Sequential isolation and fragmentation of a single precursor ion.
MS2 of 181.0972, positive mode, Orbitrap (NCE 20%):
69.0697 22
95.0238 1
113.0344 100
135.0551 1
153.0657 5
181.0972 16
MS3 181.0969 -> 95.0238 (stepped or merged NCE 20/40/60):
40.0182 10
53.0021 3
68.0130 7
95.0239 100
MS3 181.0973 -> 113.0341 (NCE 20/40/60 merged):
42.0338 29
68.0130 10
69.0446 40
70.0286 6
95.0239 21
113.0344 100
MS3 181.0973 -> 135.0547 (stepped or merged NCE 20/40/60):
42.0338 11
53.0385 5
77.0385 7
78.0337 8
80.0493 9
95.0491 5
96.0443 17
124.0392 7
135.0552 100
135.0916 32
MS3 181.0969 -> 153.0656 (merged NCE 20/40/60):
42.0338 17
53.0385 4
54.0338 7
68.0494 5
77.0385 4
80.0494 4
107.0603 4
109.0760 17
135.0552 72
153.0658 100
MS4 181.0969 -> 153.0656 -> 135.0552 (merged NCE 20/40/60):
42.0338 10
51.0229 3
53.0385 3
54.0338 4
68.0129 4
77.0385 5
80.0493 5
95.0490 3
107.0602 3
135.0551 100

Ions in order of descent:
C9H13N2O2+ -(C5H10O)-> C4H3N2O+
C9H13N2O2+ -(C5H8)-> C4H5N2O2+
C9H13N2O2+ -(C2H6O)-> C7H7N2O+
C9H13N2O2+ -(C2H4)-> C7H9N2O2+ -(H2O)-> C7H7N2O+
Q: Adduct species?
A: [M+H]+
Q: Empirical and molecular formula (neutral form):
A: C9H12N2O2
Q: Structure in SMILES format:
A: O=C(O)c1cnn(C2CCCC2)c1
